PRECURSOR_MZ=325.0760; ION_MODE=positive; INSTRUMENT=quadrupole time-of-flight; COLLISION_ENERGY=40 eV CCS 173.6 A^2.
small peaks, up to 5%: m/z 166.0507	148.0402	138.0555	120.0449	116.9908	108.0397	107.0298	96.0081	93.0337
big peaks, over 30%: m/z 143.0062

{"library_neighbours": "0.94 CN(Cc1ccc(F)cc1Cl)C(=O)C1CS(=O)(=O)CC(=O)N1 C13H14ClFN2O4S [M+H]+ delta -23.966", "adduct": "[M+H]+", "formula": "C15H14ClFN2O3", "smiles": "O=C(NCc1ccc(F)c(Cl)c1)c1ncoc1C1CCCO1"}
